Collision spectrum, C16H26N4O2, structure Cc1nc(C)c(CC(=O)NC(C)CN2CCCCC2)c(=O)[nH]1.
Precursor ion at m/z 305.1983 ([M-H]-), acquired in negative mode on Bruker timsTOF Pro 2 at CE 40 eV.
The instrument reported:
>30%: [163.0512, 135.0560, 137.0719]
<5%: [162.0676, 287.1871, 305.1998]
